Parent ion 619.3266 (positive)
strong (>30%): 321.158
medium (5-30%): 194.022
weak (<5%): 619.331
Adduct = [2M+Na]+
Formula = C18H22N2O2
Precursor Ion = C36H44N4NaO4+
Groups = amide; benzene ring; pyridine
Smiles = CN(C(=O)c1cc2ccccc2[nH]c1=O)C1CCCCCC1
Instrument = Bruker timsTOF Pro 2
Collision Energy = 20/40/60 eV combined
Ccs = 261.5
